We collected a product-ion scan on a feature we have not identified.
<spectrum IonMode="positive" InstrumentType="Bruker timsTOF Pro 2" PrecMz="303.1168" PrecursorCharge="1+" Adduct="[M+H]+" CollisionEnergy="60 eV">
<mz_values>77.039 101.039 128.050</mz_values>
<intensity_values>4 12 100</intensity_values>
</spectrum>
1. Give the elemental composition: C16H18N2O2S
2. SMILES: CC1CN(C(=O)c2nccc3ccccc23)CC(C)S1=O
